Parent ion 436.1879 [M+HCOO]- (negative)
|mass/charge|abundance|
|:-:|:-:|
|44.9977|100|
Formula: C23H25N3O3
Smiles: COc1ccc2cc(C(=O)N3CCC(O)(Cc4ccncc4)CC3)c(C)nc2c1
Instrument: Orbitrap ID-X
Collision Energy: 15% (normalized)
